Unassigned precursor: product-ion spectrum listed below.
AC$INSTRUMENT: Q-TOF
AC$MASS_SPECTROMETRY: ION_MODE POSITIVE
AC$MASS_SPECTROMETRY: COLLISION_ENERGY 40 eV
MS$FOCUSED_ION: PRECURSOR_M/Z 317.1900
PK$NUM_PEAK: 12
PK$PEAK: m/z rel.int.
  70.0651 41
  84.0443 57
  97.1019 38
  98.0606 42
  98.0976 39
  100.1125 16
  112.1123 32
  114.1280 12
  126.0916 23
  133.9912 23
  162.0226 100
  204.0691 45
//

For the [M+H]+ case the neutral comes to 317.1900 - 1.0073 = 316.1827 Da.
Formula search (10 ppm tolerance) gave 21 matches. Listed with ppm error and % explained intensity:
C13H22F2N6O +1.3 ppm, 69%
C15H28N2O3S +2.1 ppm, 84%
C16H21FN6 +4.9 ppm, 31%
C15H25FN2O4 +9.1 ppm, 48%
Flag: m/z 133.9912 has no C13H22F2N6O-derived formula; C15H28N2O3S gives C3H4NO3S+.
The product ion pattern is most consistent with C15H28N2O3S (mass error +2.1 ppm, RDBE 3).
Can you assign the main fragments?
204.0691 C8H14NO3S+, loss of C7H15N
162.0226 C5H8NO3S+, loss of C10H21N
98.0976 C6H12N+, loss of C9H17NO3S
98.0606 C5H8NO+, loss of C10H21NO2S
97.1019 C7H13+, loss of C8H16N2O3S
84.0443 C4H6NO+, loss of C11H23NO2S
70.0651 C4H8N+, loss of C11H21NO3S
Portions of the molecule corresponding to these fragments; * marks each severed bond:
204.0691 *S(=O)(=O)CC(=O)N(C(C)C)C1CC1
98.0976 *N(C(C)C)C1CC1
97.1019 *C1CCC(C)CC1
Which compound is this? N-cyclopropyl-2-[(4-methylcyclohexyl)sulfamoyl]-N-(propan-2-yl)acetamide, C15H28N2O3S, SMILES CC1CCC(NS(=O)(=O)CC(=O)N(C(C)C)C2CC2)CC1.
